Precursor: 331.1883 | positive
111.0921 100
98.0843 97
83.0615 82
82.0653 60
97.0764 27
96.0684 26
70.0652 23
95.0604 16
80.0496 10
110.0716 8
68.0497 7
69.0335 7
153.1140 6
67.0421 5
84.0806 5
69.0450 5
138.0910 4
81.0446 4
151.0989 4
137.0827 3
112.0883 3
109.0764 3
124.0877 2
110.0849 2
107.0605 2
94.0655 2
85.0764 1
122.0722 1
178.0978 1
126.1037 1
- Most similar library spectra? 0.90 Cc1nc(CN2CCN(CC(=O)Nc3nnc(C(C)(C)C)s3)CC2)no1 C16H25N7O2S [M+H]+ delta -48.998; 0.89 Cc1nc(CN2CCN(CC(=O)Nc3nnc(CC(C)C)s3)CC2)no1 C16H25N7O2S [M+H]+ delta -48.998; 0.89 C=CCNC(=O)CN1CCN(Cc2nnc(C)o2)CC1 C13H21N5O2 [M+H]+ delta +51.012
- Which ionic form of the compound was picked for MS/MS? [M+H]+
- Which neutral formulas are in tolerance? C18H25F3O2 (+1.1 ppm), C16H22N6O2 (+1.8 ppm), C13H28F2N2O3S (+6.5 ppm), C18H31ClOS (+7.9 ppm), C16H27FN2O2S (+10.0 ppm); 38 CHNOPSFCl formulas within 10 ppm
- Deduce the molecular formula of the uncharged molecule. C16H22N6O2
- Structure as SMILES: C1CC1c1nc(CN2CCN(Cc3noc(C4CC4)n3)CC2)no1
- Instrument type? Bruker timsTOF Pro 2
- Energy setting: 60 eV
- Collision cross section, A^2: 185.2
